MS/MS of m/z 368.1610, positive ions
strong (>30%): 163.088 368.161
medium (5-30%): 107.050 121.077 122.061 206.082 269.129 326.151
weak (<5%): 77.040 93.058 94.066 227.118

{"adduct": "[M+H]+", "formula": "C20H21N3O4", "smiles": "CC(=O)Nc1ccc(N2CC(C(=O)NCc3cccc(O)c3)CC2=O)cc1", "instrument": "Bruker timsTOF Pro 2", "collision_energy": "stepped 20/40/60 eV", "ccs": "191.4"}
